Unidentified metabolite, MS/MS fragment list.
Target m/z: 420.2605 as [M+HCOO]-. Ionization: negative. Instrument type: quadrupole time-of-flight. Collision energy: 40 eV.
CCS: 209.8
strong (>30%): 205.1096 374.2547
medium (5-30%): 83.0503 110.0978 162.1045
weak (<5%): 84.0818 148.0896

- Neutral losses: CH2O2 (formic acid from the adduct) to 374.2547
- State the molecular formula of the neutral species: C20H33N5O2
- What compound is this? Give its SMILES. CC(C)c1nnc2n1CC(NC(=O)N1CC(C)(C)OC3(CCCC3)C1)CC2
